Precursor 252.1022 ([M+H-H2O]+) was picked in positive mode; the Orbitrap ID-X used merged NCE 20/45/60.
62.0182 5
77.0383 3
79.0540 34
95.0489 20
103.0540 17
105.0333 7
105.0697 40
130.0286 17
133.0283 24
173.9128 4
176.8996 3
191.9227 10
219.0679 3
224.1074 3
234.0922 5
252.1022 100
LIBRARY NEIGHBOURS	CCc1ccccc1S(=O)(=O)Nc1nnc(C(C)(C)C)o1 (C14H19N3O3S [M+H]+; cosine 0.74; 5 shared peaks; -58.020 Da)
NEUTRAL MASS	269.1052
FORMULA	C16H15NO3
SMILES	Cc1cccc(C)c1NC(=O)c1ccccc1C(=O)O
NAME	Ftaxilide
